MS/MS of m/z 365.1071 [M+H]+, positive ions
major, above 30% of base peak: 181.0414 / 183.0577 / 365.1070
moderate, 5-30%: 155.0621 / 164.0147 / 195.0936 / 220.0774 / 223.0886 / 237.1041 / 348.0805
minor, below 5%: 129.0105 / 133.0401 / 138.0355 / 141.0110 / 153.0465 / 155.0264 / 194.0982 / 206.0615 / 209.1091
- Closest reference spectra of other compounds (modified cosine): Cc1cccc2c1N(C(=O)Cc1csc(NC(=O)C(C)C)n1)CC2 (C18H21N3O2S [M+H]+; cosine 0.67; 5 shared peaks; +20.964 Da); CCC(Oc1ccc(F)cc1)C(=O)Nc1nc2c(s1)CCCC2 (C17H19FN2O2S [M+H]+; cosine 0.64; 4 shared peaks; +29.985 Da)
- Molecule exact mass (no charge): 364.0990
- Top-ranked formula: C18H18ClFN2O3
- Which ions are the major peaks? 348.0805 C18H16ClFNO3+, 220.0774 C12H11FNO2+, 181.0414 C10H10ClO+, 164.0147 C8H3FNO2+, 155.0621 C9H12Cl+
- Write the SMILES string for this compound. CC(C)C(Oc1ccc(Cl)cc1)C(=O)Nc1ccc(F)c(C(N)=O)c1
- Name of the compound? 5-[2-(4-chlorophenoxy)-3-methylbutanamido]-2-fluorobenzamide
- MS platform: Bruker timsTOF Pro 2
- Energy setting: 20 eV
- CCS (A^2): 195.8
